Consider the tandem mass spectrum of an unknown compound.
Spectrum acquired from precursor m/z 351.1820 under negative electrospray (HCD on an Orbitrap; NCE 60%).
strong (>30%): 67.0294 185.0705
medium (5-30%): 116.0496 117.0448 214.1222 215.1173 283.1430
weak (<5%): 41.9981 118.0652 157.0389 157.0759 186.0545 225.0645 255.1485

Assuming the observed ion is [M-H]-, M is 351.1820 + 1.0073 = 352.1893 Da.
Mass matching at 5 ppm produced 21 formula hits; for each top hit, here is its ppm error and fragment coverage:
C15H25ClN8 +0.6 ppm, 79%
C10H22F2N10O2 -0.7 ppm, 83%
C20H24N4O2 -1.8 ppm, 99%
C11H26FN8O2P -2.2 ppm, 66%
C13H21FN10O +2.5 ppm, 96%
We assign C20H24N4O2, which fits the MS/MS peaks best (-1.8 ppm; RDBE = 11).
Main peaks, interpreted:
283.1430 C17H19N2O2-, loss of C3H4N2
185.0705 C11H9N2O-, loss of C9H14N2O
116.0496 C8H6N-, loss of C12H17N3O2
67.0294 C3H3N2-, loss of C17H20N2O2
Candidate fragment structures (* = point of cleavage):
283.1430 *Cc1nc(-c2ccc(NC(=O)CC(C)(C)C)cc2)oc1C
185.0705 *Cc1nc(-c2ccc(N*)cc2)oc1C
67.0294 *n1cccn1
Compound: 3,3-DIMETHYL-N-(4-{5-METHYL-4-[(1H-PYRAZOL-1-YL)METHYL]-1,3-OXAZOL-2-YL}PHENYL)BUTANAMIDE. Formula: C20H24N4O2. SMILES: Cc1oc(-c2ccc(NC(=O)CC(C)(C)C)cc2)nc1Cn1cccn1.
